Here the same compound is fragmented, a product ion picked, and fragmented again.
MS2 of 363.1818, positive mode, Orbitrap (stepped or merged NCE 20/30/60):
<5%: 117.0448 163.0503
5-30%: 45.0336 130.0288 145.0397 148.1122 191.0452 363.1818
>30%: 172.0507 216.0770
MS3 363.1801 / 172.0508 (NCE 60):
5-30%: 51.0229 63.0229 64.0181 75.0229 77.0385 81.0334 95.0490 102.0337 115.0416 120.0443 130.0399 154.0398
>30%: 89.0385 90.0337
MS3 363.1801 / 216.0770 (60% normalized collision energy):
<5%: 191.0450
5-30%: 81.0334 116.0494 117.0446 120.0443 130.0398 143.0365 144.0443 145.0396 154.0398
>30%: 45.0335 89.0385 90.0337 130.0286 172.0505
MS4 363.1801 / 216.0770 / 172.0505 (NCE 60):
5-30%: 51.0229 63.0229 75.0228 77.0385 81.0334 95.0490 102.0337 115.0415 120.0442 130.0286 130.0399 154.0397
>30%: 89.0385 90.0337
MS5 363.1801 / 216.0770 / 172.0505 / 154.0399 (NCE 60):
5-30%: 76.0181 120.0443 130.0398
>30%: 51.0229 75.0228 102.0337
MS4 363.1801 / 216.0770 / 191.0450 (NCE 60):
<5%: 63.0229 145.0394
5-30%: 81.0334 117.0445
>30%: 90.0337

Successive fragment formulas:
C21H23N4O2+, minus C12H17NO gives C9H6N3O+
C21H23N4O2+, minus C10H13N gives C11H10N3O2+, minus C2H4O gives C9H6N3O+, minus H2O gives C9H4N3+
Question: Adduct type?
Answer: [M+H]+
Question: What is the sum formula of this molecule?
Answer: C21H22N4O2
Question: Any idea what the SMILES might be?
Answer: CCc1ccc(C2CNCCN2C(=O)c2n[nH]c(=O)c3ccccc23)cc1
